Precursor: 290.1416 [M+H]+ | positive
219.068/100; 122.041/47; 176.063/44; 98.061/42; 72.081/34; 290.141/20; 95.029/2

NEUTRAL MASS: 289.1339
FORMULA: C14H16FN5O
PRECURSOR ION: C14H17FN5O+
SMILES: O=C(NCc1nc(-c2ccc(F)cc2)n[nH]1)N1CCCC1
INSTRUMENT: Bruker timsTOF Pro 2
COLLISION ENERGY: 20/40/60 eV combined
CCS: 168.4
